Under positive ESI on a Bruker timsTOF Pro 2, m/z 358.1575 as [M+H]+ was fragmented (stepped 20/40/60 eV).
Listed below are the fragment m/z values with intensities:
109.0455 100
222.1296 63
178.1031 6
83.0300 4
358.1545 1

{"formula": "C19H20FN3O3", "fragments": "222.1296 C13H17FNO+; 178.1031 C11H13FN+; 109.0455 C7H6F+", "diagnostic_ions": "109.0455 = fluorobenzyl", "smiles": "Fc1ccc(CN(Cc2nc(-c3ccoc3)no2)C2CCOCC2)cc1", "name": "N-[(4-fluorophenyl)methyl]-N-{[3-(furan-3-yl)-1,2,4-oxadiazol-5-yl]methyl}oxan-4-amine"}
